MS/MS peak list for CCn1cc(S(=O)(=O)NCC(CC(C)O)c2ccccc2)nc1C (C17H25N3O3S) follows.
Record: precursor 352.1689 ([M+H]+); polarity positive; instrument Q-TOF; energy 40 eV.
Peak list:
# M/Z,relative abundance [%],assignment
173.038,100,
117.070,38,C9H9+
145.101,37,C11H13+
91.054,33,C7H7+
109.076,15,C6H9N2+
130.078,14,C10H10+
132.081,13,C9H10N+
105.070,12,C8H9+
190.065,8,
143.086,8,C11H11+
119.073,8,C8H9N+
CCS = 183.9
